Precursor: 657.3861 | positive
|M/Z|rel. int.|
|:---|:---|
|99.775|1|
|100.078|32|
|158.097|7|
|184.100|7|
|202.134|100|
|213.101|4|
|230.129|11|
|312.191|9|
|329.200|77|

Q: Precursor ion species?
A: [2M+H]+
Q: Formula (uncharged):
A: C18H24N4O2
Q: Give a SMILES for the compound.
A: COC1CNC(C(=O)Nc2cnn(-c3cc(C)ccc3C)c2C)C1
Q: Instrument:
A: Bruker timsTOF Pro 2
Q: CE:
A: 60 eV
Q: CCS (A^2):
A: 260.6
